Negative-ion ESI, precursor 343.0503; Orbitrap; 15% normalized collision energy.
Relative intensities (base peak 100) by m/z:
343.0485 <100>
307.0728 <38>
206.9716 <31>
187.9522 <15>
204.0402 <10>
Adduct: [M+Cl]-
Neutral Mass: 308.0806
Formula: C12H15F3N2O2S
Fragments: 307.0728 C12H14F3N2O2S-
Smiles: Cc1cscc1NC(=O)N1CCC(O)(C(F)(F)F)CC1
